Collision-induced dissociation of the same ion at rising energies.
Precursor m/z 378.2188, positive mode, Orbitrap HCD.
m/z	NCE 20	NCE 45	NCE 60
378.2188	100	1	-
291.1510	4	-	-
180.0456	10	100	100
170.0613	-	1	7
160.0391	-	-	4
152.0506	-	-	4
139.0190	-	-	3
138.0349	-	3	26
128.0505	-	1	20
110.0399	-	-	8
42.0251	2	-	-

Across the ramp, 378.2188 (C20H29FN3O3+) is the base peak at the low end and 180.0456 (C9H7FNO2+) at the high end.
ADDUCT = [M+H]+
FORMULA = C20H28FN3O3
SMILES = CC(=O)Nc1cc(C(=O)N2CCC(CCN3CCOCC3)CC2)ccc1F
